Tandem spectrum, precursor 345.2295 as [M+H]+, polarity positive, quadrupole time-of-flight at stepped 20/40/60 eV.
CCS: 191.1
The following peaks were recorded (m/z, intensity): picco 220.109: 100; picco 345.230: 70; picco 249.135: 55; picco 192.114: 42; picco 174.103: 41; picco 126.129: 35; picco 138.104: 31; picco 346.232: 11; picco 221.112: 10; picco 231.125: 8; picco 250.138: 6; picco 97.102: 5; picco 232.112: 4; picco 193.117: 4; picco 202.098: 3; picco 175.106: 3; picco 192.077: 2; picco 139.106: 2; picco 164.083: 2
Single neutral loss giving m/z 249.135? C7H12
Formula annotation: C19H28N4O2
What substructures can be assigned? amide; lactam; pyrazole
Canonical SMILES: N1(C2CCCCCC2)CC(C(=O)Nc2[nH]nc(C3CC3)c2C)CC1=O
